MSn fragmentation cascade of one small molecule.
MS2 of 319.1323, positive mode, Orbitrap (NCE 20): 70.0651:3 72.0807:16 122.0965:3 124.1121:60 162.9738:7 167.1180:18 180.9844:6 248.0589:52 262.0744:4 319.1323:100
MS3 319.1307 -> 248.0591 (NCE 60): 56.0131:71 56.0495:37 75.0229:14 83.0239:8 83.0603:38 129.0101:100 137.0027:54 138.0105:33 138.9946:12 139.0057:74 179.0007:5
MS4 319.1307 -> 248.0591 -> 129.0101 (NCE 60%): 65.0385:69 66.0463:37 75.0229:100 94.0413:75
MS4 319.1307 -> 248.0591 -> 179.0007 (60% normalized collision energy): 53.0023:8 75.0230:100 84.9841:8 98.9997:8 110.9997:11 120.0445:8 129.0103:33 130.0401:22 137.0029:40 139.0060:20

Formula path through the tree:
C16H20ClN4O+ -(C4H9N)-> C12H11ClN3O+ -(C4H7N)-> C8H4ClN2O+
Adduct	[M+H]+
Formula	C16H19ClN4O
Smiles	Clc1cccc(-c2nnc(NC3CCN(C4CC4)CC3)o2)c1
